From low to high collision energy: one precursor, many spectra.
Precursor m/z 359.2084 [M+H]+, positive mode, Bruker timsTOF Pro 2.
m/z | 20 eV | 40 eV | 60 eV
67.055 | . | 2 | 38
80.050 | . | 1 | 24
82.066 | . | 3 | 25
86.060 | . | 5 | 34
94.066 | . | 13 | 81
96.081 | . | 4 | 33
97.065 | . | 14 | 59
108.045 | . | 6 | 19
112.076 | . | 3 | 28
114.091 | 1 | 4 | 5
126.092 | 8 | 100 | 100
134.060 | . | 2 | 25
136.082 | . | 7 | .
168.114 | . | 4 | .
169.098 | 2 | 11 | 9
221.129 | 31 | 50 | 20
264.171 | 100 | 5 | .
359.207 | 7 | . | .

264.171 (C14H22N3O2+) is most intense at low collision energy but is overtaken by 126.092 (C7H12NO+) at high collision energy.
Q: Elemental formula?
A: C19H26N4O3
Q: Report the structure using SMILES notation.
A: N1(Cc2nc(C3CCCC3)no2)CC(OC)CC1COc1cccnc1
Q: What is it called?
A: 3-{[(2S,4R)-1-[(3-cyclopentyl-1,2,4-oxadiazol-5-yl)methyl]-4-methoxypyrrolidin-2-yl]methoxy}pyridine
